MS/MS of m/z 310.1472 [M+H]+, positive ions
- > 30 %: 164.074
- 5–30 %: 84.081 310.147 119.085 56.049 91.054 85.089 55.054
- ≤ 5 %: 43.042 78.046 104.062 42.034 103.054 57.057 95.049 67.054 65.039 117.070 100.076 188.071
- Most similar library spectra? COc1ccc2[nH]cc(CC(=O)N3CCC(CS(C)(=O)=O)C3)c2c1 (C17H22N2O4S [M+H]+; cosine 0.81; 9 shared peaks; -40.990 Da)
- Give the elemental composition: C16H23NO3S
- Write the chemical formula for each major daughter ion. 164.074 C6H14NO2S+, 119.085 C9H11+, 91.054 C7H7+, 84.081 C5H10N+, 56.049 C3H6N+
- Identify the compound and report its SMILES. CCc1cccc(CC(=O)N2CCC(CS(C)(=O)=O)C2)c1
- Instrument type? Orbitrap ID-X, MSn scans merged into one pseudo-MS2
- CE: merged NCE 20/30/40/60
